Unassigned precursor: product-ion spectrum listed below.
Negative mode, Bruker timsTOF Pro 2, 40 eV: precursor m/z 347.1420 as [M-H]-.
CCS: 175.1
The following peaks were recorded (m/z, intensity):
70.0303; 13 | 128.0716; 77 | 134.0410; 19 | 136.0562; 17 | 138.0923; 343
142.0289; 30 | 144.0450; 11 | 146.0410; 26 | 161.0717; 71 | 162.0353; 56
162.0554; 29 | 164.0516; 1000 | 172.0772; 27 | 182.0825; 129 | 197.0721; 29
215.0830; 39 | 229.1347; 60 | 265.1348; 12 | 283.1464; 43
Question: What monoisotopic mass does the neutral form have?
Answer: 348.1485
Question: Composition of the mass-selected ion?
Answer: C18H20FN2O4-
Question: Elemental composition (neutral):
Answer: C18H21FN2O4
Question: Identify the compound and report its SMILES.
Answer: O=C(O)C1CCCN(C(=O)CCN2C(=O)CCc3cc(F)ccc32)C1
Question: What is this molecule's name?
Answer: 1-[3-(6-fluoro-2-oxo-1,2,3,4-tetrahydroquinolin-1-yl)propanoyl]piperidine-3-carboxylic acid
